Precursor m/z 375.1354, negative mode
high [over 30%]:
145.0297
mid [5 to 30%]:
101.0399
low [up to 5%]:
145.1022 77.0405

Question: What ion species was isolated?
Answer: [M-H]-
Question: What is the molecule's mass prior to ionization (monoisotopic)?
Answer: 376.1423
Question: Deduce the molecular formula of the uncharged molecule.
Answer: C22H20N2O4
Question: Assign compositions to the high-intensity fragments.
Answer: 145.0297 C9H5O2-, 101.0399 C8H5-, 77.0405 C6H5-
Question: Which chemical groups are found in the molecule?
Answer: amide; lactam; benzene ring
Question: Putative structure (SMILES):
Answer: CC(NC(=O)c1cc(=O)c2ccccc2o1)c1ccc(N2CCCC2=O)cc1
Question: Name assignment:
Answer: 4-oxo-N-{1-[4-(2-oxopyrrolidin-1-yl)phenyl]ethyl}-4H-chromene-2-carboxamide
Question: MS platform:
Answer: Bruker timsTOF Pro 2
Question: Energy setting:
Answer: 40 eV
Question: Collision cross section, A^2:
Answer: 204.8
